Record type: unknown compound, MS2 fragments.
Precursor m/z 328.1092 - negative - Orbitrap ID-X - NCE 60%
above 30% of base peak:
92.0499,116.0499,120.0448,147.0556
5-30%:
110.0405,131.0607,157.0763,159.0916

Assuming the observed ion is [M-H]-, M is 328.1092 + 1.0073 = 329.1165 Da.
Elemental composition C17H16FN3O3 (-3.3 ppm, RDBE 11), picked from 29 formulas within 5 ppm.
Annotated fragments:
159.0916 C10H11N2-, loss of C7H4FNO3
157.0763 C10H9N2-, loss of C7H6FNO3
147.0556 C8H7N2O-, loss of C9H8FNO2
116.0499 C8H6N-, loss of C9H9FN2O3
92.0499 C6H6N-, loss of C11H9FN2O3
For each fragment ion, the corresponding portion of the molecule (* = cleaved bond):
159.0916 *c1ccccc1N1CCN(*)CC1
157.0763 *c1ccccc1N1CCN(*)CC1
ID: O=C(O)c1ncccc1C(=O)N1CCN(c2ccccc2F)CC1  FORMULA: C17H16FN3O3
